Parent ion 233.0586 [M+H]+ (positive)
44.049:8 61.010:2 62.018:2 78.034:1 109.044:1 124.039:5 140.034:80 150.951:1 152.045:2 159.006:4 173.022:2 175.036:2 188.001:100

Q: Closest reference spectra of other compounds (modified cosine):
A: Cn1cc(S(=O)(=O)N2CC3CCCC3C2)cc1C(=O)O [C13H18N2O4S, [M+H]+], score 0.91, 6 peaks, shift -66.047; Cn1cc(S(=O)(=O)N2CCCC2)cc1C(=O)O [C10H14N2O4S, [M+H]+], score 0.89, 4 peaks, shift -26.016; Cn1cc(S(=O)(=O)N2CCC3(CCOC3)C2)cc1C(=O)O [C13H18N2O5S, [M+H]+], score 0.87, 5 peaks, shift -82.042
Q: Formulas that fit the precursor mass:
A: C11H8F4O (+0.8 ppm), C9H5FN6O (+1.9 ppm), C8H12N2O4S (-2.0 ppm), C5H10F2N2O6 (+2.7 ppm), C9H13FN2S2 (+3.9 ppm); 13 CHNOPSFCl formulas within 5 ppm
Q: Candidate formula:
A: C8H12N2O4S
Q: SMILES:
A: CN(C)S(=O)(=O)c1cc(C(=O)O)n(C)c1
Q: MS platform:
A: Orbitrap ID-X
Q: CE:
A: NCE 30
